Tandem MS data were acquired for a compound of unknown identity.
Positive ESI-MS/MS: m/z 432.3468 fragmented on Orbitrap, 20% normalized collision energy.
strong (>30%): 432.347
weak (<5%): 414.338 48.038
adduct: [M+H]+
precursor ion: C27H46NO3+
formula: C27H45NO3
rdbe: 6
smiles: CC1CCC2N(C1)CC1C3CC4C(CC(O)C5CC(O)CCC54C)C3CCC1C2(C)O
name: Isoverticine
main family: Liliaceae
